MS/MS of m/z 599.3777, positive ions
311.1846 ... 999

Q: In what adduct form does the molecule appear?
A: [2M+Na]+
Q: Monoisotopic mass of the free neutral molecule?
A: 288.1950
Q: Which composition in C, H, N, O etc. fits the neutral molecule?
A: C16H24N4O
Q: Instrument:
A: Bruker timsTOF Pro 2
Q: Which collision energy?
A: 20 eV
Q: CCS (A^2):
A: 254.7
